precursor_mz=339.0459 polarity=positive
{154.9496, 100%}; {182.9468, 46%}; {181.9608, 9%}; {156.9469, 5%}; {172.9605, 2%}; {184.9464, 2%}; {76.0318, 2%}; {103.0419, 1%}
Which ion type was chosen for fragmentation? [M+H]+
What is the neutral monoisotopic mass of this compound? 338.0378
So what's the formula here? C13H15BrN4O2
Best-matching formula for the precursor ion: C13H16BrN4O2+
Annotate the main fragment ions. 154.9496 C6H4Br+
Moieties: amide, secondary amine, benzene ring, aryl bromide
Structural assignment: CC(CC(N)=O)NCc1noc(-c2cccc(Br)c2)n1
Instrument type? Bruker timsTOF Pro 2
CE: 60 eV
CCS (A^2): 177.1
